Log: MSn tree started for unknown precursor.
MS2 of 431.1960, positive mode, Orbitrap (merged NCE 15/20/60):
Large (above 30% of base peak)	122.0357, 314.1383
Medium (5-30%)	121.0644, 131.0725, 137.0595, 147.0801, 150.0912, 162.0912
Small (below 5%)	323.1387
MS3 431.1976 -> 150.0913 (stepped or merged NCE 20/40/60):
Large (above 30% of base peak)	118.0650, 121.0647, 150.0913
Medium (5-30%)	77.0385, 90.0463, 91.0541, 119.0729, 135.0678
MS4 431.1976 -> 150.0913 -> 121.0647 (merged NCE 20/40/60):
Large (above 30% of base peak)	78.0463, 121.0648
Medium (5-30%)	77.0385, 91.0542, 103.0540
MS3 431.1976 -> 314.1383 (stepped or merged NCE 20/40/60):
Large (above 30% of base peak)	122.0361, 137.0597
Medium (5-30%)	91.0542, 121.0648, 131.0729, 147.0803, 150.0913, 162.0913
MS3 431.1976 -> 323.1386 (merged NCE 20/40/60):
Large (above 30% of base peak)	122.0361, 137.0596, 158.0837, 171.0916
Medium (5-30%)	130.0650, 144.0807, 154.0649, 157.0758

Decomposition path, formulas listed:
C26H27N2O4+ -(C17H15NO3)-> C9H12NO+ -(CH3N)-> C8H9O+
C26H27N2O4+ -(C8H7N)-> C18H20NO4+
C26H27N2O4+ -(C7H8O)-> C19H19N2O3+
Question: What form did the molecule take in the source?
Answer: [M+H]+
Question: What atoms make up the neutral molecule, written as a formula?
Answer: C26H26N2O4
Question: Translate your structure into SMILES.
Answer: COc1ccc(C(CNC(=O)COc2ccccc2OC)c2c[nH]c3ccccc23)cc1
Question: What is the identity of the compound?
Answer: N-[2-(1H-indol-3-yl)-2-(4-methoxyphenyl)ethyl]-2-(2-methoxyphenoxy)acetamide
